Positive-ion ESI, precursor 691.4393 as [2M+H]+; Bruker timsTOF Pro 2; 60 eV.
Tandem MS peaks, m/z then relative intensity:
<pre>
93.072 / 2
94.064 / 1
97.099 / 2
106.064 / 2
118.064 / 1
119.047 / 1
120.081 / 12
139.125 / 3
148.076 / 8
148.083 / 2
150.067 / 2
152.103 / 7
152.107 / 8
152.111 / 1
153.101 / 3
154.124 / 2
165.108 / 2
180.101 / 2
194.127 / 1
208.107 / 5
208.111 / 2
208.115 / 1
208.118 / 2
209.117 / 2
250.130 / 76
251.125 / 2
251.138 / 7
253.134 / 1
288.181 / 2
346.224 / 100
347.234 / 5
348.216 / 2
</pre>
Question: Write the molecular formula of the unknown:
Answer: C18H27N5O2
Question: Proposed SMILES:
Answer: COCCn1nnc2c1CC(c1nc(C(C)(C)C3CCC3)no1)CC2
